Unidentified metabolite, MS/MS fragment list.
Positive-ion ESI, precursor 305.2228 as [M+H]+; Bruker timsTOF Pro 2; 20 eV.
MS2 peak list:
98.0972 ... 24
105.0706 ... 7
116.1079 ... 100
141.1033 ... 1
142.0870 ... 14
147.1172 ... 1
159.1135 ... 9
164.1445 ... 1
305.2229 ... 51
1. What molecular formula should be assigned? C18H28N2O2
2. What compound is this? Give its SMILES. CCC(Cc1ccc(C)cc1)NC(=O)N1CCC(C(C)O)C1
